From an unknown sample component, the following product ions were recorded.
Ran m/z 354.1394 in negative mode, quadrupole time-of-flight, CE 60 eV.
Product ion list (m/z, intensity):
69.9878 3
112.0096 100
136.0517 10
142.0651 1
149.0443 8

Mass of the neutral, [M-H]- basis: 354.1394 + 1.0073 = 355.1467 Da
55 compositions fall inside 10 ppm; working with C18H21N5OS (0.0 ppm; RDBE 11).
Peak-by-peak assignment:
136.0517 C6H6N3O-, loss of C12H14N2S
112.0096 C4H4N2S-, loss of C14H16N3O
Assigned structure Cc1ccc(Cc2sc(NC(=O)Nc3c(C)n[nH]c3C)nc2C)cc1; molecular formula C18H21N5OS.
